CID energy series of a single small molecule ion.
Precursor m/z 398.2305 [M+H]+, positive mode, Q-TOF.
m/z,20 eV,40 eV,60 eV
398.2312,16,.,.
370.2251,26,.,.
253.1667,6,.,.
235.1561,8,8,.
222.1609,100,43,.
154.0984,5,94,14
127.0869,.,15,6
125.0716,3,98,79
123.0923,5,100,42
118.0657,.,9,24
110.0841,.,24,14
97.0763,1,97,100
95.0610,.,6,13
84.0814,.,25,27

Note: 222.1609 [C12H20N3O+] is the top peak at low CE, replaced by 97.0763 [C5H9N2+] once the energy is high.
What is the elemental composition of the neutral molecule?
C20H27N7O2
Inferred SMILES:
Cc1ccc(-c2nnn(CC(=O)N3CCN(CC(=O)N4CCCC4)CC3)n2)cc1
